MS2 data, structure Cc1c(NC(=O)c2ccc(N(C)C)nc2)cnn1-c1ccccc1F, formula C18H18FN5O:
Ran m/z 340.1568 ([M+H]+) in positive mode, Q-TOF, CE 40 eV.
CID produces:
m/z 94.066 intensiteit 8
m/z 121.077 intensiteit 6 "C7H9N2+"
m/z 122.084 intensiteit 8
m/z 123.092 intensiteit 3 "C7H11N2+"
m/z 135.056 intensiteit 14 "C7H7N2O+"
m/z 149.072 intensiteit 100 "C8H9N2O+"
m/z 340.157 intensiteit 4 "C18H19FN5O+"
CCS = 180.9
